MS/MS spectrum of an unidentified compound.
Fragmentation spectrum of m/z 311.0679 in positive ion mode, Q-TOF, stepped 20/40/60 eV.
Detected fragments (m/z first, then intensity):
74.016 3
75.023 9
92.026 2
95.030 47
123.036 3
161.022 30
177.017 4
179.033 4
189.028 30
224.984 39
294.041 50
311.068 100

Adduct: [M+H]+
Fragments: 294.041 C11H11F3NO3S+; 224.984 C7H4F3O3S+; 161.022 C7H4F3O+; 75.023 C6H3+
Neutral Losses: H3N (ammonia) to 294.041
Formula: C11H13F3N2O3S
Smiles: NC1CCN(S(=O)(=O)c2ccc(OC(F)(F)F)cc2)C1
